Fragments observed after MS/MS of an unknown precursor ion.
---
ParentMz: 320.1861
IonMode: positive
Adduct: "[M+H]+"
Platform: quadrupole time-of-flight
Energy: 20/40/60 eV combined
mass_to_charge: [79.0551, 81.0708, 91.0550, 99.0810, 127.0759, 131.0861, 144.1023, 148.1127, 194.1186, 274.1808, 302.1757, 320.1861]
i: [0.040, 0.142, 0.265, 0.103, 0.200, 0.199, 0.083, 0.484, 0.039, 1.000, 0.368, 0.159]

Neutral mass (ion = [M+H]+): 320.1861 - 1.0073 = 319.1788 Da.
Exam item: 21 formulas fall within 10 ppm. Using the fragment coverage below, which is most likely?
C11H25N7O2S -0.7 ppm, 93%
C18H25NO4 +1.5 ppm, 100%
C12H26N5O3P +4.7 ppm, 93%
The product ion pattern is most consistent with C18H25NO4 (mass error +1.5 ppm, RDBE 7).
Top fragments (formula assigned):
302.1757 C18H24NO3+, loss of water (H2O)
274.1808 C17H24NO2+, loss of formic acid (or H2O + CO) (CH2O2)
148.1127 C10H14N+, loss of C8H12O4
131.0861 C10H11+, loss of C8H15NO4
127.0759 C7H11O2+, loss of C11H15NO2
91.0550 C7H7+, loss of C11H19NO4
81.0708 C6H9+, loss of C12H17NO4
Here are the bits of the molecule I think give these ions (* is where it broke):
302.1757 *C(=O)C(CC)(CNC(=O)C1CCOC(C)C1)c1ccccc1
274.1808 *C(CC)(CNC(=O)C1CCOC(C)C1)c1ccccc1
148.1127 *NCC(*)(CC)c1ccccc1
131.0861 *CC(*)(CC)c1ccccc1
Here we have 2-{[(2-methyloxan-4-yl)formamido]methyl}-2-phenylbutanoic acid, C18H25NO4, whose SMILES is CCC(CNC(=O)C1CCOC(C)C1)(C(=O)O)c1ccccc1.
